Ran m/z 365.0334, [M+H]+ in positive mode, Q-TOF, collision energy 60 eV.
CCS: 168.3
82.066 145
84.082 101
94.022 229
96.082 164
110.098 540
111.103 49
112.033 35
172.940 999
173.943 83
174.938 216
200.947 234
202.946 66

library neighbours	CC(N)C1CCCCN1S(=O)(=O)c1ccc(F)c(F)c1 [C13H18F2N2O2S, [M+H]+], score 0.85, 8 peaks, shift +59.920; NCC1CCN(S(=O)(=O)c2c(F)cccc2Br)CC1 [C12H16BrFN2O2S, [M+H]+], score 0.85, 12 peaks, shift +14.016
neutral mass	364.0256
formula	C13H18BrFN2O2S
precursor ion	C13H19BrFN2O2S+
fragments	172.940 C6H3BrF+, 110.098 C7H12N+, 96.082 C6H10N+, 94.022 C6H3F+, 84.082 C5H10N+, 82.066 C5H8N+
groups	primary amine; sulfonamide; benzene ring; piperidine; aryl fluoride; aryl bromide
smiles	CC(N)C1CCCCN1S(=O)(=O)c1cc(F)ccc1Br
